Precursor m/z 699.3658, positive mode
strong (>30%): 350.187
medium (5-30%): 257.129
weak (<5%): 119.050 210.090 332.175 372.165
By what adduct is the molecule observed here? [2M+H]+. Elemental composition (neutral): C21H23N3O2. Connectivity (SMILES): c1(CN2CCC3C(=O)NCC3C2)cccc(C(=O)Nc2ccccc2)c1. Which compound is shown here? rac-3-{[(3aR,7aS)-1-oxo-octahydro-1H-pyrrolo[3,4-c]pyridin-5-yl]methyl}-N-phenylbenzamide. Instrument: Bruker timsTOF Pro 2. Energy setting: 40 eV. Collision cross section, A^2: 258.3.
